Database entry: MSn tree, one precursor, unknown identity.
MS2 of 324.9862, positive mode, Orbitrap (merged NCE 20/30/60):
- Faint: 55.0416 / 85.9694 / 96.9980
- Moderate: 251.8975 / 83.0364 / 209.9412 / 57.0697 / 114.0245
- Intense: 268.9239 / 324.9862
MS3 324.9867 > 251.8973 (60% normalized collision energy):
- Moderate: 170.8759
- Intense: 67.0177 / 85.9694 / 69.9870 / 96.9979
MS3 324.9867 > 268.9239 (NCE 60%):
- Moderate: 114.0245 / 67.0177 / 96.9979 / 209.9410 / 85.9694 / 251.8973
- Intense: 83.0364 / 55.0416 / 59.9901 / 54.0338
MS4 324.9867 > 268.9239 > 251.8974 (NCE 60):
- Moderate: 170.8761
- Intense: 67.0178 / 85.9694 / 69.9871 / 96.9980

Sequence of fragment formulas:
C9H14IN2OS+ -(C4H11N)-> C5H3INOS+
C9H14IN2OS+ -(C4H8)-> C5H6IN2OS+ -(H3N)-> C5H3INOS+
Q: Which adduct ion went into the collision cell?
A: [M+H]+
Q: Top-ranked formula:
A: C9H13IN2OS
Q: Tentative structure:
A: C(CCC)Sc1nc(=O)c(I)c(C)[nH]1
